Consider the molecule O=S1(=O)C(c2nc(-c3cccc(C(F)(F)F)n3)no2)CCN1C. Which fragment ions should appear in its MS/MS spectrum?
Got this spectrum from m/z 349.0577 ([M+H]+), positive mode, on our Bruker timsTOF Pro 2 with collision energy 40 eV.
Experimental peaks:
    98.060,0.036
    146.022,0.023
    168.037,0.167
    169.021,0.022
    188.044,0.347
    222.048,0.055
    242.055,1.000
CCS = 170.8
